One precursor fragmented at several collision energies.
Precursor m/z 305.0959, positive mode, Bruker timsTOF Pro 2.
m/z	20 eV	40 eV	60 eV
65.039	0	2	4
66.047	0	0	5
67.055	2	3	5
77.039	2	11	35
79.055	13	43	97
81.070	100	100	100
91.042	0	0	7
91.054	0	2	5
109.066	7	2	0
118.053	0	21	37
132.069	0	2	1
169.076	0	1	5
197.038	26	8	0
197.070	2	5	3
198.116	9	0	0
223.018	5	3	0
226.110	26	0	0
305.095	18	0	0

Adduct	[M+H-H2O]+
Fragments	226.110 C14H14N2O+, 197.038 C8H9N2O2S+, 118.053 C7H6N2+, 81.070 C6H9+, 79.055 C6H7+, 77.039 C6H5+
Formula	C15H18N2O4S
Smiles	CS(=O)(=O)c1ccc(-c2noc(CC3(O)CCCC3)n2)cc1
